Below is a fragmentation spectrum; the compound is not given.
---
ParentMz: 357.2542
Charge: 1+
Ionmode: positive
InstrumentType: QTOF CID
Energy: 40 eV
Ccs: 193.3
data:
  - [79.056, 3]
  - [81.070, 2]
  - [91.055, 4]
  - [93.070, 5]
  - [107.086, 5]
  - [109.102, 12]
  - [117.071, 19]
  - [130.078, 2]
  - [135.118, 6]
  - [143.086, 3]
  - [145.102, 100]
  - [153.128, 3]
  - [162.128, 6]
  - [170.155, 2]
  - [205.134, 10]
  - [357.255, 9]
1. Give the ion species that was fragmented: [M+H]+
2. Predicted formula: C22H32N2O2
3. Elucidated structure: O=C(NCCC1Cc2ccccc2C1)NC1CCC2(CCOCC2)CC1
